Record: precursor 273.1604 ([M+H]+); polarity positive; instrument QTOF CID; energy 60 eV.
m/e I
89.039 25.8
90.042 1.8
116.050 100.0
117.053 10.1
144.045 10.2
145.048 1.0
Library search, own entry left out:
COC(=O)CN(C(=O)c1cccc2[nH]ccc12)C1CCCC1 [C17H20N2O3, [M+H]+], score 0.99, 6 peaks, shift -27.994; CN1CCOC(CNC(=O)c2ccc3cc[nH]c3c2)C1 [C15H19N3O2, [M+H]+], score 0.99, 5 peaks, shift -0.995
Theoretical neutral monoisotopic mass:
272.1525
Neutral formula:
C16H20N2O2
Functional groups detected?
amide, methoxy, benzene ring, indole, piperidine
Report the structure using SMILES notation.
COC1(C)CCCN(C(=O)c2ccc3[nH]ccc3c2)C1
